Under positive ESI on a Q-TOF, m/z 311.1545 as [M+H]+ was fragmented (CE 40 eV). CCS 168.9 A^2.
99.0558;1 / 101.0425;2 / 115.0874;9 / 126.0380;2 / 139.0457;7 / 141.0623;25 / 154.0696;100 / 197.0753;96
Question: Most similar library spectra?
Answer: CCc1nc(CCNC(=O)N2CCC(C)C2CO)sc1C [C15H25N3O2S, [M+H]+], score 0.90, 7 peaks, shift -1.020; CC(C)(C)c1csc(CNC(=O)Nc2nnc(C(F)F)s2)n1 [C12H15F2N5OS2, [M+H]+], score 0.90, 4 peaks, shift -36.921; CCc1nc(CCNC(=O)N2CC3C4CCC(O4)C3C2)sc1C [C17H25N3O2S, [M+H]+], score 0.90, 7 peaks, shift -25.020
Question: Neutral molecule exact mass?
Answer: 310.1463
Question: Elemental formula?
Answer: C14H22N4O2S
Question: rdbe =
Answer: 6
Question: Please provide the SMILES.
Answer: CCc1nc(CCNC(=O)N2CC(NC(C)=O)C2)sc1C
